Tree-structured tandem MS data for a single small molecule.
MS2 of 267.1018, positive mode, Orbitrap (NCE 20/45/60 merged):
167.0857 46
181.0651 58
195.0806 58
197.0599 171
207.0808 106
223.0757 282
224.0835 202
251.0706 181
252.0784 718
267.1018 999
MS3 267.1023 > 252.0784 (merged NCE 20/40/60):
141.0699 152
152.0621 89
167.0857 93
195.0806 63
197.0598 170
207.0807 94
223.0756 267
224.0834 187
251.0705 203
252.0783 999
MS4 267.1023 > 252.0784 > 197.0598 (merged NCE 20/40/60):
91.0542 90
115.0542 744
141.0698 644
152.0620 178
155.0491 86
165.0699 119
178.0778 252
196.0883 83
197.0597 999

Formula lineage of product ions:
C17H15O3+ -(CH3)-> C16H12O3+
By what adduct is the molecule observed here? [M]+
Molecular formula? C17H15O3+
Natural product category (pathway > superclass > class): Shikimates and Phenylpropanoids > Flavonoids
Structure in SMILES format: COc1c(C)c(O)cc2[o+]c(-c3ccccc3)ccc12
Name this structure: Dracorhodin
